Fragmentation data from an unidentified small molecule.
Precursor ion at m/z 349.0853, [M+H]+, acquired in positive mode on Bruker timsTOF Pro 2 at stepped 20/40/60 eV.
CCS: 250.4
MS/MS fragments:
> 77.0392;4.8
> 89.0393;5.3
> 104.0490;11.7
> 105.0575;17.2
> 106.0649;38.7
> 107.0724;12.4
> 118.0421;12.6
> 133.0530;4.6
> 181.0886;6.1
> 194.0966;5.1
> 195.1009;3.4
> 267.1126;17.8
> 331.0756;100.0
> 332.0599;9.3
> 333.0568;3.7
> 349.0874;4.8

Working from [M+H]+: M = 349.0853 - 1.0073 = 348.0780 Da.
For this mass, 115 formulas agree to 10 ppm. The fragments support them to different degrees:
C16H16N2O5S +0.1 ppm, 100%
C9H11ClF2N10O +1.8 ppm, 100%
C11H17ClN6O3S +2.5 ppm, 100%
Coverage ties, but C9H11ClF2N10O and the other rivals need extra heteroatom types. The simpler C16H16N2O5S is right (+0.1 ppm; RDBE 10).
Given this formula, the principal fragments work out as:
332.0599 C16H14NO5S+, loss of ammonia (H3N)
331.0756 C16H15N2O4S+, loss of water (H2O)
118.0421 C8H6O+, loss of C8H11N2O4S
106.0649 C7H8N+, loss of C9H9NO5S
105.0575 C7H7N+, loss of C9H10NO5S
104.0490 C7H6N+, loss of C9H11NO5S
89.0393 C7H5+, loss of C9H12N2O5S
Fragments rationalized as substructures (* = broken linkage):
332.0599 *C(=O)c1ccc(NS(=O)(=O)c2ccc(C(=O)O)c(C)c2)c(C)c1
331.0756 *C(=O)c1ccc(S(=O)(=O)Nc2ccc(C(N)=O)cc2C)cc1C
106.0649 *Nc1ccc(*)cc1C
105.0575 *Nc1ccc(*)cc1C
The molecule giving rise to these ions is Cc1cc(C(N)=O)ccc1NS(=O)(=O)c1ccc(C(=O)O)c(C)c1 (C16H16N2O5S).
